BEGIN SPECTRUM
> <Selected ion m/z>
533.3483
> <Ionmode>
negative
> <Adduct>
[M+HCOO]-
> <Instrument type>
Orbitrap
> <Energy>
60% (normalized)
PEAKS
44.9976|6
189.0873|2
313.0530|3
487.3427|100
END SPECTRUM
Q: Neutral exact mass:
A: 488.3502
Q: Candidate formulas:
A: C30H48O5 (-0.2 ppm), C23H45F5N4O (-2.6 ppm), C31H44N4O (-2.9 ppm), C23H46ClFN8 (-3.5 ppm), C34H48S (+5.0 ppm); 24 CHNOPSFCl formulas within 5 ppm
Q: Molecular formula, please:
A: C30H48O5
Q: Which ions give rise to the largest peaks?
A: 487.3427 C30H47O5-; 44.9976 CHO2-
Q: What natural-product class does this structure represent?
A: Terpenoids; Triterpenoids
Q: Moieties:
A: carboxylic acid; alcohol
Q: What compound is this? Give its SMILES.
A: CC1(C)CCC2(C(=O)O)CCC3(C)C(=CCC4C5(C)CC(O)C(O)C(C)(CO)C5CCC43C)C2C1
Q: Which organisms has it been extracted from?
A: Terminalia arjuna, Terminalia alata, Phytolacca dodecandra, Syzygium sandwicense, among others
